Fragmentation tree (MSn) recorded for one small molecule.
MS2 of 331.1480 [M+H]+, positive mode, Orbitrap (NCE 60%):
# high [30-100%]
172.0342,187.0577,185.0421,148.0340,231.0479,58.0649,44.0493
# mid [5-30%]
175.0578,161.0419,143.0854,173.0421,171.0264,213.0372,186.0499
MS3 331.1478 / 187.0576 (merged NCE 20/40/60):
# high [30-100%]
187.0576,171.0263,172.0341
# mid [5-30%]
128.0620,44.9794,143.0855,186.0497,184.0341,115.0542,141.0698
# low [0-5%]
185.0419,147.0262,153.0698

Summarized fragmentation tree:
C18H23N2O2S+, minus C6H12N2O2 gives C12H11S+
1. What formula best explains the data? C18H22N2O2S
2. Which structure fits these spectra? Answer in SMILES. CCOC(=O)C(C#N)(CCN(C)C)c1csc2ccc(C)cc12
